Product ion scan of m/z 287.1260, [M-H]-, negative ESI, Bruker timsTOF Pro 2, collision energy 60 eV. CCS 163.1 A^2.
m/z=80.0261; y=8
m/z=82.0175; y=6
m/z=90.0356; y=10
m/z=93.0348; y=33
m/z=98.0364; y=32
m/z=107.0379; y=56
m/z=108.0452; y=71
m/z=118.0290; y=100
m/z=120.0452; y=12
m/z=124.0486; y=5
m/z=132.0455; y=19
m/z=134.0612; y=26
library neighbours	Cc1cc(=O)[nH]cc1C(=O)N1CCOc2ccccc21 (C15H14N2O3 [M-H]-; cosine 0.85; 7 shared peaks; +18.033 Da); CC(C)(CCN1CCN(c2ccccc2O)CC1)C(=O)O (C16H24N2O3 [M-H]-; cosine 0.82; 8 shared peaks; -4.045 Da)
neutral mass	288.1335
formula	C13H16N6O2
smiles	O=C(Cn1cnnn1)N1CCN(c2ccccc2O)CC1
